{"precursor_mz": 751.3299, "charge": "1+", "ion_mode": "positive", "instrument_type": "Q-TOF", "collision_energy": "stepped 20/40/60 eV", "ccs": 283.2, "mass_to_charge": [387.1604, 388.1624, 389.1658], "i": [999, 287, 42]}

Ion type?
[2M+Na]+
Formula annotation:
C21H21FN4O
